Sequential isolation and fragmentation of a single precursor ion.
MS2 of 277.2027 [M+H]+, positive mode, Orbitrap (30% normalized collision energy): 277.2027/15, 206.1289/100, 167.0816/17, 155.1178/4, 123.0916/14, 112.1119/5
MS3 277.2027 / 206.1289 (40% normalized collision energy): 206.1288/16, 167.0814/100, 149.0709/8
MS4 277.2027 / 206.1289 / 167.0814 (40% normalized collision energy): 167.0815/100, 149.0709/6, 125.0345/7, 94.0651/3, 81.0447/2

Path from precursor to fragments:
C15H25N4O+, minus C4H9N gives C11H16N3O+
formula	C15H24N4O
smiles	O=C(NCC(C)N1CCCC1)c1ncc2n1CCCC2
